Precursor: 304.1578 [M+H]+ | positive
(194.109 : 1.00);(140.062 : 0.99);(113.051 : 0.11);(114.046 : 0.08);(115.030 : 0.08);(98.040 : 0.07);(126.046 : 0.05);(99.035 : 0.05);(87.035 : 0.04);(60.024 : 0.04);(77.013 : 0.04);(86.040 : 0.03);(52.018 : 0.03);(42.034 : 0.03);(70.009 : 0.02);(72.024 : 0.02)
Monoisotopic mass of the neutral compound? 303.1495
Possible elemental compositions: C17H22ClN3 (+1.0 ppm), C13H23FN3O2P (-2.2 ppm), C15H18FN5O (+3.2 ppm), C11H23F2NO6 (+3.9 ppm), C9H20F3N5O3 (-4.3 ppm); 11 CHNOPSFCl formulas within 5 ppm
Which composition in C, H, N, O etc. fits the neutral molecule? C15H18FN5O
Annotated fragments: 194.109 C10H13FN3+; 140.062 C6H7FN3+; 126.046 C5H5FN3+; 114.046 C4H5FN3+; 99.035 C4H4FN2+
Structure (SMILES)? Cc1cnc(OCC2CCCN(c3ncc(F)cn3)C2)nc1
Instrument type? Orbitrap ID-X, MSn scans merged into one pseudo-MS2
CE: merged NCE 15/20/40/60
